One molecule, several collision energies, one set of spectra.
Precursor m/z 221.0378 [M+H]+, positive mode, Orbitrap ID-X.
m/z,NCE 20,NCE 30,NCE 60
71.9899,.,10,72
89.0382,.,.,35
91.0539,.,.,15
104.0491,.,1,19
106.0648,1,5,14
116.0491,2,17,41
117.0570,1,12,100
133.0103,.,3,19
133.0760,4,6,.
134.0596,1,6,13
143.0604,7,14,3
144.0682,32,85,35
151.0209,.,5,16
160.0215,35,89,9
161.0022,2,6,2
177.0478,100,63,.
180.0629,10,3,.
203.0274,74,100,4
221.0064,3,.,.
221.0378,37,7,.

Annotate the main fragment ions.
203.0274 C10H7N2OS+, 177.0478 C9H9N2S+, 160.0215 C9H6NS+
What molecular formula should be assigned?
C10H8N2O2S
Compound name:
4-amino-3-phenyl-1,2-thiazole-5-carboxylic acid
Assigned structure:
Nc1c(-c2ccccc2)nsc1C(=O)O
